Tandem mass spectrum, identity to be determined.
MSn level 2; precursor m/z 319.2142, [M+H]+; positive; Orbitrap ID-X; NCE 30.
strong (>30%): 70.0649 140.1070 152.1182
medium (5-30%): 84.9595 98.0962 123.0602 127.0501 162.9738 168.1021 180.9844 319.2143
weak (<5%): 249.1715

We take [M+H]+, so the intact neutral weighs 319.2142 - 1.0073 = 318.2069 Da.
Formula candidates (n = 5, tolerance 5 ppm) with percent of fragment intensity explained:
C14H27FN4O3 +0.6 ppm, 77%
C15H31N2O3P -1.0 ppm, 65%
C17H26N4O2 +4.2 ppm, 79%
Taking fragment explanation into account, C17H26N4O2 ranks highest (+4.2 ppm; RDBE 7).
Major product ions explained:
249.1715 C13H21N4O+, loss of C4H6O
168.1021 C9H14NO2+, loss of C8H13N3
152.1182 C8H14N3+, loss of C9H13NO2
140.1070 C8H14NO+, loss of C9H13N3O
98.0962 C6H12N+, loss of C11H15N3O2
70.0649 C4H8N+, loss of C13H19N3O2; pyrrolinium (proline/pyrrolidine immonium)
Possible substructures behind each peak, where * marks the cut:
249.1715 *N1CCCC1C(=O)N1CCC(c2nccn2C)C1
168.1021 *C(=O)C1CCCN1C(=O)CCC
152.1182 *N1CCC(c2nccn2C)C1
140.1070 *C1CCCN1C(=O)CCC
The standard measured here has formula C17H26N4O2 and structure N1(C(=O)CCC)CCCC1C(=O)N1CCC(c2nccn2C)C1.
